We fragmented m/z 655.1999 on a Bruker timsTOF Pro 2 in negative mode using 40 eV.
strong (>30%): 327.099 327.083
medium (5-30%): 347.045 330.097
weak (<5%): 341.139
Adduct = [2M-H]-
Formula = C13H20N4O2S2
